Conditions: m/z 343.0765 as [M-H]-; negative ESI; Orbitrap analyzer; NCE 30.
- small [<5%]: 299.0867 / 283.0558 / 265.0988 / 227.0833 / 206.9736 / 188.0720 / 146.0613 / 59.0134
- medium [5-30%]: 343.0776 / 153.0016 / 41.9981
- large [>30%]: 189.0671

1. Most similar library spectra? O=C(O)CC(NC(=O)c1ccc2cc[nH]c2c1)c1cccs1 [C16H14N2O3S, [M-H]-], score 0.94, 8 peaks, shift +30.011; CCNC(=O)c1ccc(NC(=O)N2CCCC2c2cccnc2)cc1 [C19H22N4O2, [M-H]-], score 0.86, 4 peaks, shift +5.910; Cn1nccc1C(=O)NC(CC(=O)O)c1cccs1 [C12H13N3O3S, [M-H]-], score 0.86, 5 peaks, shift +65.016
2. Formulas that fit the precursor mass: C10H13F5N6S (-1.4 ppm), C17H16N2O4S (+2.0 ppm), C20H13ClN4 (+2.6 ppm), C14H14F6O3 (-2.7 ppm); 47 CHNOPSFCl formulas within 5 ppm
3. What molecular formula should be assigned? C17H16N2O4S
4. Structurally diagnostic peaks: 41.9981 = cyanate
5. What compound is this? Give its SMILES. O=C(O)CC(NC(=O)c1ccc2c(c1)CCC(=O)N2)c1cccs1
